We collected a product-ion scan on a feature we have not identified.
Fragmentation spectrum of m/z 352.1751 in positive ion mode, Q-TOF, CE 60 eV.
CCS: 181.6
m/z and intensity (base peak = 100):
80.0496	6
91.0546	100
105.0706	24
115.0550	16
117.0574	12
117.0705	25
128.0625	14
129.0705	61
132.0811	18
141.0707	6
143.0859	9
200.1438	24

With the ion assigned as [M+H]+, the free molecule has mass 352.1751 - 1.0073 = 351.1678.
Elemental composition C17H20F3N5 (+2.1 ppm, RDBE 9), picked from 40 formulas within 10 ppm.
Interpreting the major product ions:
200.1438 C14H18N+, loss of C3H3F3N4
132.0811 C9H10N+, loss of C8H11F3N4
129.0705 C10H9+, loss of C7H12F3N5
117.0705 C9H9+, loss of C8H12F3N5
115.0550 C9H7+, loss of C8H14F3N5
105.0706 C8H9+, loss of C9H12F3N5
91.0546 C7H7+, loss of C10H14F3N5; benzyl/tropylium
Interpreted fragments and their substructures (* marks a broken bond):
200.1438 *CN1CC(c2ccccc2)C2CCCC21
105.0706 *CC(*)c1ccccc1
91.0546 *C(*)c1ccccc1
Structure: FC(F)(F)Cn1nnnc1CN1CC(c2ccccc2)C2CCCC21 (C17H20F3N5).
